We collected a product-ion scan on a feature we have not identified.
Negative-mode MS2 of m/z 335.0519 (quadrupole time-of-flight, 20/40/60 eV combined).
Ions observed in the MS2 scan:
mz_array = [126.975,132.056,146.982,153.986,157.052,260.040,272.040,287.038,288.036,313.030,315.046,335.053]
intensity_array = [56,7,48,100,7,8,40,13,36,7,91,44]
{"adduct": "[M-H]-", "formula": "C15H11ClF2N4O", "smiles": "Cn1ncc2cc(C(=O)NCc3cc(F)c(Cl)cc3F)cnc21"}
